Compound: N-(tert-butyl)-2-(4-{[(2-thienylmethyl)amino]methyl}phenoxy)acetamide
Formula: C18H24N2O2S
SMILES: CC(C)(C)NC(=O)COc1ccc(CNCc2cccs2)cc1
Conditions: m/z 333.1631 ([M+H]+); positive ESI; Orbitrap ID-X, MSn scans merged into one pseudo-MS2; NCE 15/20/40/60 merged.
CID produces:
s (above 30% of base peak): 220.1334 [C13H18NO2+] / 114.0913 [C6H12NO+] / 58.0286 [C2H4NO+] | m (5-30%): 72.0806 [C4H10N+] / 69.0697 / 57.0698 [C4H9+] | w (below 5%): 97.0647 [C6H9O+] / 71.0854 / 41.0386 [C3H5+]
